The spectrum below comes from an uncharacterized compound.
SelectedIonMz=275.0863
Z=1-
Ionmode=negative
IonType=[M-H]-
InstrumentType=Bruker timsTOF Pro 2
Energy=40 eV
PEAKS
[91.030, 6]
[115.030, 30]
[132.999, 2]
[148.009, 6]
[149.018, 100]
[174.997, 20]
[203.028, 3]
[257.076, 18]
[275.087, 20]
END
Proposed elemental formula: C14H16N2O2S. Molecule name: N-(1,3-benzothiazol-6-yl)-4-hydroxycyclohexane-1-carboxamide. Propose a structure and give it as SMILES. O=C(Nc1ccc2ncsc2c1)C1CCC(O)CC1.
